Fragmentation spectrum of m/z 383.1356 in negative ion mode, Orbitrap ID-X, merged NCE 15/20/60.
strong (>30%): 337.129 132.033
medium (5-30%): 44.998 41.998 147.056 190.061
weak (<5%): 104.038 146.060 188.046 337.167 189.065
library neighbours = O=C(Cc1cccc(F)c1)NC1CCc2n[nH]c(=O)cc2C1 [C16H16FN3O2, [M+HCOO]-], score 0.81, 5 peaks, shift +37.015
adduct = [M+HCOO]-
formula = C18H18N4O3
groups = amide, methoxy, benzene ring, pyridine, pyrazole
smiles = COc1ccn2ncc(C(=O)NC(Cc3ccccc3)C(N)=O)c2c1
